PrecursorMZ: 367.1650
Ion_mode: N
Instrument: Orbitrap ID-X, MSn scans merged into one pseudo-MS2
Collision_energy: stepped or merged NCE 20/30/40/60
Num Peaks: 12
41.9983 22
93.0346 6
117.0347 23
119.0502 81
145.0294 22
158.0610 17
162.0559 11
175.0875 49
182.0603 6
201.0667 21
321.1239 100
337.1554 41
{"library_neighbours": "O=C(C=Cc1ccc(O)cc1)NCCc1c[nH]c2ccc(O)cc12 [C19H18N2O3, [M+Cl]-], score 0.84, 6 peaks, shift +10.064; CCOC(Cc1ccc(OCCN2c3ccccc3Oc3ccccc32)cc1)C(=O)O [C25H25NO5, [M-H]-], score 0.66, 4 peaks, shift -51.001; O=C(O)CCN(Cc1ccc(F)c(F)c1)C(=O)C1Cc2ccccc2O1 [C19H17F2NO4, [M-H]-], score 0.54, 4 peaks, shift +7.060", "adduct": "[M-H]-", "candidate_formulas": "C22H25FN2S (+0.1 ppm), C15H29ClN2O6 (+2.3 ppm), C21H24N2O4 (-3.6 ppm); 37 CHNOPSFCl formulas within 5 ppm", "formula": "C21H24N2O4", "precursor_ion": "C21H23N2O4-", "fragments": "337.1554 C20H21N2O3-; 321.1239 C19H17N2O3-; 158.0610 C10H8NO-; 119.0502 C8H7O-; 117.0347 C8H5O-", "rdbe": "11", "np_class": "Alkaloids / Tryptophan alkaloids", "name": "19Z-16-epi-Voacarpine", "smiles": "c12ccccc1[nH]c1c2CC2N3CC(=CC)C(CC13O)C2(CO)C(=O)OC"}
